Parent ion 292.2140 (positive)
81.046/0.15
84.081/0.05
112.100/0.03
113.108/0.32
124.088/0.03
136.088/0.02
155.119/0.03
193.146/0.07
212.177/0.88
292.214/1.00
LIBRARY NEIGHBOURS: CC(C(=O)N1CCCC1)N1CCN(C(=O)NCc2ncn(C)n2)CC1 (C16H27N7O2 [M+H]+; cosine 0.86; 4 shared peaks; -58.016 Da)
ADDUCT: [M+H]+
NEUTRAL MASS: 291.2059
CANDIDATE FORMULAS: C15H25N5O (+2.8 ppm), C14H29NO5 (+7.4 ppm), C12H29N5OS (-8.8 ppm); 7 CHNOPSFCl formulas within 10 ppm
FORMULA: C15H25N5O
PRECURSOR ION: C15H26N5O+
FRAGMENTS: 212.177 C11H22N3O+; 113.108 C6H13N2+; 81.046 C4H5N2+
SMILES: O=C(CN1CCCN(Cc2cnc[nH]2)CC1)N1CCCC1
INSTRUMENT: Bruker timsTOF Pro 2
COLLISION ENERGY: stepped 20/40/60 eV
CCS: 169.8
